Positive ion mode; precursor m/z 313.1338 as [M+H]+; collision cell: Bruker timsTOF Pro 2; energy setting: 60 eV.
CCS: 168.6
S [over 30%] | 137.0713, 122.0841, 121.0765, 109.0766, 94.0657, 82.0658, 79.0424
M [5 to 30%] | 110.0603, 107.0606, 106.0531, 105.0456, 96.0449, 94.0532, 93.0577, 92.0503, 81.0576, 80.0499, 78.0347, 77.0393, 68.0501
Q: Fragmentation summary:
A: 122.0841 C7H10N2+; 121.0765 C7H9N2+; 109.0766 C6H9N2+; 94.0657 C6H8N+; 79.0424 C5H5N+
Q: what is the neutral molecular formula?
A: C13H20N4O3S
Q: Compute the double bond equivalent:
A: 6
Q: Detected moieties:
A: amide, aniline nitrogen, sulfonamide, pyridine, pyrrolidine
Q: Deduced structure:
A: CN(C)c1ccc(S(=O)(=O)N2CCC(CC(N)=O)C2)cn1
